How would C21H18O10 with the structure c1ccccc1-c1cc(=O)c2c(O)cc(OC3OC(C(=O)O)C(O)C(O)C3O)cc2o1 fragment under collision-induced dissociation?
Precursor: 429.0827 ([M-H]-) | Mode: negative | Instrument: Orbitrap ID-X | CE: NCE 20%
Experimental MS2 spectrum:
59.013  8 / 85.029  16 / 95.013  11 / 99.008  7 / 103.003  7 / 113.024  100 / 175.024  32 / 253.050  93
